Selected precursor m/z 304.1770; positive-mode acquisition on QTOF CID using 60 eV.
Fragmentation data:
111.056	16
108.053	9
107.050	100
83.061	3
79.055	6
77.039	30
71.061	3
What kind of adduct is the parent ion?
[M+H]+
Empirical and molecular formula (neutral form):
C15H21N5O2
2D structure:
CC(CCc1ccc(O)cc1)NC(=O)c1cn(CCN)nn1
Which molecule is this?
1-(2-aminoethyl)-N-[4-(4-hydroxyphenyl)butan-2-yl]-1H-1,2,3-triazole-4-carboxamide
